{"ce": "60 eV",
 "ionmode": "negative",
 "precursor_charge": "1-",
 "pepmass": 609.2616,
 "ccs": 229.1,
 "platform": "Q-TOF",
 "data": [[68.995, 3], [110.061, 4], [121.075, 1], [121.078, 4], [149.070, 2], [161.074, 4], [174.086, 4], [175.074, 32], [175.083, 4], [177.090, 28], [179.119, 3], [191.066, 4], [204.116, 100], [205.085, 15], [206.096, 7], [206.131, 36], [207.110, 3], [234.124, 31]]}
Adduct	[2M-H]-
Neutral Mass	305.1351
Formula	C13H18F3N3O2
Smiles	CCN(CC(O)C(F)(F)F)C(=O)c1cncnc1C(C)C
